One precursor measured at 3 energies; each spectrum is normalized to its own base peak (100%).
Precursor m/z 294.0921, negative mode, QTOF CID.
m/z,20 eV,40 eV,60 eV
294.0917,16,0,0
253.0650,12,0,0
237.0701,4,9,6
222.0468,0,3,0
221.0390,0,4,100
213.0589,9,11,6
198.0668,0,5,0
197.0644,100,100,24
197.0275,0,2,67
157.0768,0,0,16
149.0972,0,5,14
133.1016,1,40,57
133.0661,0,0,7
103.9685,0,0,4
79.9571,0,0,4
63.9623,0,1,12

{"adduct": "[M-H]-", "formula": "C13H17N3O3S", "smiles": "Cc1nonc1NS(=O)(=O)c1ccc(C(C)(C)C)cc1"}
